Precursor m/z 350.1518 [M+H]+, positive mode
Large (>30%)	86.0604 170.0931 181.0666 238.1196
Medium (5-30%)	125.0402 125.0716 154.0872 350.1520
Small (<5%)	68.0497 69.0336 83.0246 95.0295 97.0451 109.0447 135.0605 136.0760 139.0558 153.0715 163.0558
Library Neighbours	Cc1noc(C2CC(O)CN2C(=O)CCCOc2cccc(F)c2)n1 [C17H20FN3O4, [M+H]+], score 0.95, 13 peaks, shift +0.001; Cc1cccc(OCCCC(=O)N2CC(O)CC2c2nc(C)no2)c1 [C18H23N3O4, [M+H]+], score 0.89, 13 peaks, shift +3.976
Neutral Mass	349.1438
Candidate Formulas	C9H22ClF2N7O3 (+1.3 ppm), C17H20FN3O4 (+2.1 ppm), C17H23N3O3S (-4.3 ppm), C17H21ClFN5 (-7.0 ppm); 63 CHNOPSFCl formulas within 10 ppm
Formula	C17H20FN3O4
Smiles	Cc1noc(C2CC(O)CN2C(=O)CCCOc2ccc(F)cc2)n1
Instrument	Bruker timsTOF Pro 2
Collision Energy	stepped 20/40/60 eV
Ccs	182.0
